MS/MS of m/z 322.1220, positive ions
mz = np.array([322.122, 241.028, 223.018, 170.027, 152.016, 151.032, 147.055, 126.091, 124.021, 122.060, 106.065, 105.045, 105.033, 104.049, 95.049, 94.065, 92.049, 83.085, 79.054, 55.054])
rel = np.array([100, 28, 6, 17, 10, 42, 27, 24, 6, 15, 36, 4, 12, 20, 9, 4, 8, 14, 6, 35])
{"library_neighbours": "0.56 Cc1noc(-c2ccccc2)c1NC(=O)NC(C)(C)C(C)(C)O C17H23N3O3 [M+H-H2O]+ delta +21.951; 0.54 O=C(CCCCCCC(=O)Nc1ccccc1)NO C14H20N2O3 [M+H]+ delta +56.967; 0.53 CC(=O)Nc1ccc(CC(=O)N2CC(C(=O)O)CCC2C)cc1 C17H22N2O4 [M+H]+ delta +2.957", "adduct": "[M+H]+", "formula": "C15H19N3O3S", "precursor_ion": "C15H20N3O3S+", "fragments": "170.027 C7H8NO2S+, 151.032 C7H7N2S+, 147.055 C8H7N2O+, 126.091 C7H12NO+, 122.060 C7H8NO+, 106.065 C7H8N+, 104.049 C7H6N+, 55.054 C4H7+", "smiles": "CC1CCN(C(=O)C2=NN(C)c3ccccc3S2(=O)=O)CC1", "instrument": "Orbitrap ID-X", "collision_energy": "NCE 20/30/60 merged"}
